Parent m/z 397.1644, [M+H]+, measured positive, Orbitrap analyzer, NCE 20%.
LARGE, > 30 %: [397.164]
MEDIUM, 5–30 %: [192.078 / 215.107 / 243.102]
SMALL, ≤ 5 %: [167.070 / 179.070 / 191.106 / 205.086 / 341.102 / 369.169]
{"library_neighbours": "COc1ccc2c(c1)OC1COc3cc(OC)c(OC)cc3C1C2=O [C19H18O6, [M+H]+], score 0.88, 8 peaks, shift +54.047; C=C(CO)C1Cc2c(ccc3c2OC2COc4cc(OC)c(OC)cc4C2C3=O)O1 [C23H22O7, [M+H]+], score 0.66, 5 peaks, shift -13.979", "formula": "C23H24O6", "fragments": "369.169 C22H25O5+, 243.102 C15H15O3+, 215.107 C14H15O2+, 192.078 C11H12O3+, 167.070 C9H11O3+", "neutral_losses": "CO (carbon monoxide) to 369.169", "np_class": "Shikimates and Phenylpropanoids; Isoflavonoids; Rotenoids", "smiles": "COc1cc2c(cc1OC)C1C(=O)c3ccc4c(c3OC1CO2)CC(C(C)C)O4", "name": "Dihydrorotenone", "reported_from": "Tephrosia candida"}
